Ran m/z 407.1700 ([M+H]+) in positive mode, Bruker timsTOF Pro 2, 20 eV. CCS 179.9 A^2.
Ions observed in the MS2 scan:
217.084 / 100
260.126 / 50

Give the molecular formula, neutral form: C20H21F3N4O2
Which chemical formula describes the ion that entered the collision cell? C20H22F3N4O2+
Q: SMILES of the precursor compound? Cc1cc(CN(C)Cc2nc(-c3ccccn3)no2)cc(C)c1OCC(F)(F)F
